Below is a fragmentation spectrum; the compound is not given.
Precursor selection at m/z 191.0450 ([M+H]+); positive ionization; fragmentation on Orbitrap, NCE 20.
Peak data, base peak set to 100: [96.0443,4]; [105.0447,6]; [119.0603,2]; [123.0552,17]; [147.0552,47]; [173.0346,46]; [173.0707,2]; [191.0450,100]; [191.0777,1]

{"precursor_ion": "C9H7N2O3+", "fragments": "173.0346 C9H5N2O2+, 147.0552 C8H7N2O+", "formula": "C9H6N2O3", "smiles": "O=C(O)c1cnc2ccccn2c1=O"}
